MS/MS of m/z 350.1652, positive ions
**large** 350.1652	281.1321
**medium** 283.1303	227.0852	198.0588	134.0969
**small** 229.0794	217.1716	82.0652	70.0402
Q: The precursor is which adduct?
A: [M+H]+
Q: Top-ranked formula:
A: C16H23N5O2S
Q: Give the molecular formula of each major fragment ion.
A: 281.1321 C14H21N2O2S+, 227.0852 C10H15N2O2S+, 198.0588 C9H12NO2S+, 134.0969 C9H12N+, 82.0652 C5H8N+
Q: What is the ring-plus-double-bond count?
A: 8
Q: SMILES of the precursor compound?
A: Cc1ccc(S(=O)(=O)N2CCC(n3cncn3)CC2)cc1N(C)C
Q: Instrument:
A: Bruker timsTOF Pro 2
Q: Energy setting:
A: 20 eV
Q: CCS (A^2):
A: 183.3
